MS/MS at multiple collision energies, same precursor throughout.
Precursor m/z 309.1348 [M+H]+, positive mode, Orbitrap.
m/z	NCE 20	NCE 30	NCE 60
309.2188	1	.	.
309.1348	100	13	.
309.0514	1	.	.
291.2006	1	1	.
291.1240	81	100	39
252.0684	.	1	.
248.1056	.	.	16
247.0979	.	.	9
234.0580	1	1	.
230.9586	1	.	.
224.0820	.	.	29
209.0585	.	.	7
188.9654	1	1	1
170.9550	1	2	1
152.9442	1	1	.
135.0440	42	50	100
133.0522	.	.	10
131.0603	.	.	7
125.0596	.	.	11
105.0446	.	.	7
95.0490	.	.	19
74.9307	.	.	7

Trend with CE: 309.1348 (C17H17N4O2+) dominant early, 135.0440 (C8H7O2+) dominant late.
{"fragments": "291.1240 C17H15N4O+; 135.0440 C8H7O2+; 95.0490 C6H7O+", "formula": "C17H16N4O2", "smiles": "COc1ccc(C(=O)Nc2cccn3nc(C4CC4)nc23)cc1", "name": "N-{2-CYCLOPROPYL-[1,2,4]TRIAZOLO[1,5-A]PYRIDIN-8-YL}-4-METHOXYBENZAMIDE"}
